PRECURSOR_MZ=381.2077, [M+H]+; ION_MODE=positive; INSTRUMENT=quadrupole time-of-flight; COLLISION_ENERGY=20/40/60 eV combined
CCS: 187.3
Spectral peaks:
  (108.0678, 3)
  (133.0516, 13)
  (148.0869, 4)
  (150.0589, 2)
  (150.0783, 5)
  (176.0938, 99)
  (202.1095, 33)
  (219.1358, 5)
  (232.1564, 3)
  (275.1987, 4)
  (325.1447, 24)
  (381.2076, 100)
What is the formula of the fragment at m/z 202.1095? C10H12N5+. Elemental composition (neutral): C17H28N6O2S. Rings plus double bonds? 7. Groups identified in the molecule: sulfone, tertiary amine, piperazine, pyrazole, pyrimidine. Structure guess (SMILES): Cc1nc(N2CCN(CCS(C)(=O)=O)CC2)c2cnn(C(C)(C)C)c2n1.
